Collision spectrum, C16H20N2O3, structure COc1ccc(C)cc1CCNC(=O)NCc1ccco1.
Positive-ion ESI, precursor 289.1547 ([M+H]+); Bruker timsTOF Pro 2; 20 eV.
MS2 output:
high (> 30 %): 149.0968 [C10H13O+]
mid (5–30 %): 81.0336 [C5H5O+], 166.1233 [C10H16NO+], 192.1028 [C11H14NO2+]
low (≤ 5 %): 98.0606 [C5H8NO+], 119.0865 [C9H11+], 289.1548 [C16H21N2O3+]
Ion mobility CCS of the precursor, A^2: 164.5
